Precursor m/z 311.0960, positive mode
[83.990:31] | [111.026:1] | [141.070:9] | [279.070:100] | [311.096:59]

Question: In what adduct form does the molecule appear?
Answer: [M+H]+
Question: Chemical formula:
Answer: C16H14N4OS
Question: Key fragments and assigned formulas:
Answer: 279.070 C15H11N4S+, 141.070 C11H9+
Question: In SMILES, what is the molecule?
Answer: c1cc(Cc2nn3c(COC)nnc3s2)c2ccccc2c1
Question: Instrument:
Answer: Orbitrap ID-X
Question: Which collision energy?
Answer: NCE 20%
